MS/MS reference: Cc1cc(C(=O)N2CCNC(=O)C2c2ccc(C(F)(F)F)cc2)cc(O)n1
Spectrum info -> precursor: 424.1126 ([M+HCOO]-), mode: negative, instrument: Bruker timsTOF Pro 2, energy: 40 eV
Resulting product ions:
big peaks (> 30 %): [308.0765, 309.0854 [C15H12F3N2O2-], 315.0943 [C17H13F2N2O2-], 335.1022 [C17H14F3N2O2-], 378.1052 [C18H15F3N3O3-]]
mid-size peaks (5–30 %): [108.0454 [C6H6NO-], 163.0522, 164.0687, 164.0716 [C9H10NO2-], 176.0574, 200.0318, 231.0654, 307.0695 [C15H10F3N2O2-], 310.0823, 310.1028, 336.1102, 340.0903 [C18H12F2N3O2-], 358.1003 [C18H14F2N3O3-], 358.1064, 378.1152]
Ion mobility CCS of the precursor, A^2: 196.1
